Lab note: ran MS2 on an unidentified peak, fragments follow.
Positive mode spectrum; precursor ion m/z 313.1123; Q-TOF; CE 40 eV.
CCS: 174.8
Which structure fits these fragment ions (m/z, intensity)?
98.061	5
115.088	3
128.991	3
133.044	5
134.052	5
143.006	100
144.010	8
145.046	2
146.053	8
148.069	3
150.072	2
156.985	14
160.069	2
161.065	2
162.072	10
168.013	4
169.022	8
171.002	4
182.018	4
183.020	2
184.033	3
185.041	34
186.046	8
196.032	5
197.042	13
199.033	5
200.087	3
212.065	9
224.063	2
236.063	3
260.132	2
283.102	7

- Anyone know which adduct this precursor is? [M+H]+
- Give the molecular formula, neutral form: C15H18ClFN2O2
- What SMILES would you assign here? CN1CCC(NC2CCOC2c2ccc(Cl)c(F)c2)C1=O
